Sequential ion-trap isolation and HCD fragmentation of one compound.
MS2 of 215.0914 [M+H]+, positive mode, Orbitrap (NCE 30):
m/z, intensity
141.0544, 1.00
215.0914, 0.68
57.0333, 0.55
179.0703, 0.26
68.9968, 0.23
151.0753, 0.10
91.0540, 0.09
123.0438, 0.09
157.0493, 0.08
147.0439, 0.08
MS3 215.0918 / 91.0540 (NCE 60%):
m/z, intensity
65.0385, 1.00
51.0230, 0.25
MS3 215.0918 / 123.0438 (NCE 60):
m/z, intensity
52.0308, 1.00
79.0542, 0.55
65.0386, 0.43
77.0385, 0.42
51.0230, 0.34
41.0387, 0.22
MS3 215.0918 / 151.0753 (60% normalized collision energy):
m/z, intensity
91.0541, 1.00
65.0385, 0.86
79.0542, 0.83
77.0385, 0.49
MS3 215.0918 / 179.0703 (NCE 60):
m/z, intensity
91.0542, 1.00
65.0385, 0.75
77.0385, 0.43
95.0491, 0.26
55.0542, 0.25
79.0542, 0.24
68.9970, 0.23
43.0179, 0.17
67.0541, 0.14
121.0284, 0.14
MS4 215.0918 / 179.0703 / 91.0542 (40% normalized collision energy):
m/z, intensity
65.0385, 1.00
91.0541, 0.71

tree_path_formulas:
C10H15O5+, minus C3H8O3 gives C7H7O2+
C10H15O5+, minus CH4O3 gives C9H11O2+
C10H15O5+, minus H4O2 gives C10H11O3+
{"formula": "C10H14O5", "smiles": "CCC(O)c1oc(=O)cc(OC)c1CO", "name": "(-)-annularin C", "reported_from": "Annulusmagnus triseptatus"}
